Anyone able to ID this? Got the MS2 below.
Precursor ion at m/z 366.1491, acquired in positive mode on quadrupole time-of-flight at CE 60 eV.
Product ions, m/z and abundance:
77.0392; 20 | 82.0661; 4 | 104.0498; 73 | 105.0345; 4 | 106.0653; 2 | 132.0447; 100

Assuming [M+H]+, what neutral mass results? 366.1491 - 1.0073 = 365.1418 Da.
Accurate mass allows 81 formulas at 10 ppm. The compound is C17H23N3O4S (+2.5 ppm, 8 rings plus double bonds).
Candidate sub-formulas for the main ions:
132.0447 C8H6NO+, loss of C9H18N2O3S
105.0345 C7H5O+, loss of C10H19N3O3S; benzoyl
104.0498 C7H6N+, loss of C10H18N2O4S
82.0661 C5H8N+, loss of C12H16N2O4S
77.0392 C6H5+, loss of C11H19N3O4S; phenyl
Interpreted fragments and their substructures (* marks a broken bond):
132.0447 *NCc1ccc(C(*)=O)cc1
105.0345 *C(=O)c1ccc(*)cc1
104.0498 *NCc1ccc(*)cc1
77.0392 *c1ccc(*)cc1
Answer: C17H23N3O4S, CCS(=O)(=O)NCc1ccc(C(=O)N2C3CCC2CC(=O)NC3)cc1
